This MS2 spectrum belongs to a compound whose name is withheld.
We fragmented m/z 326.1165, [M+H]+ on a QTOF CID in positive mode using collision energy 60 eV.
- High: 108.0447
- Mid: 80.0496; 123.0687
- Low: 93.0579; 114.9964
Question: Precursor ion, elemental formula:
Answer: C14H20N3O4S+
Question: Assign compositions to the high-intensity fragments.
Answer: 123.0687 C7H9NO+, 108.0447 C6H6NO+, 80.0496 C5H6N+
Question: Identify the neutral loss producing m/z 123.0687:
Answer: C7H11N2O3S
Question: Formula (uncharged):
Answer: C14H19N3O4S
Question: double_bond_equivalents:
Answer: 7
Question: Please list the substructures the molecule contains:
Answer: methoxy, aniline nitrogen, sulfonamide, benzene ring, imidazole
Question: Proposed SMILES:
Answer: COCOc1ccc(NS(=O)(=O)c2cn(C(C)C)cn2)cc1
